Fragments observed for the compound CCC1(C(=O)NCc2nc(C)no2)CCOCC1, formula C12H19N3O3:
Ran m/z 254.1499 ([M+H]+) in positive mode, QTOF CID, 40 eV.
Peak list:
95.0864 100 C7H11+
113.0967 78 C7H13O+
83.0862 38 C6H11+
69.0706 10 C5H9+
93.0705 10 C7H9+
91.0551 6 C7H7+
67.0549 2 C5H7+
CCS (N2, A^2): 153.5
